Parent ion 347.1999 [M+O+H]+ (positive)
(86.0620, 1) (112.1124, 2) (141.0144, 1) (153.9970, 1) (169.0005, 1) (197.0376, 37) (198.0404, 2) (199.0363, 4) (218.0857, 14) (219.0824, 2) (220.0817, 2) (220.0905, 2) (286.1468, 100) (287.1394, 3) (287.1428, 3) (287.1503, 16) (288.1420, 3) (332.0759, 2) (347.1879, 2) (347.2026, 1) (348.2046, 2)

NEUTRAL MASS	330.1977
FORMULA	C16H30N2O3S
FRAGMENTS	286.1468 C14H24NO3S+, 218.0857 C9H16NO3S+, 197.0376 C8H9N2O2S+
SMILES	CN(C)CCN(C(=O)CS(=O)(=O)C1CCCC1)C1CCCC1
INSTRUMENT	Bruker timsTOF Pro 2
COLLISION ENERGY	20 eV
CCS	180.6
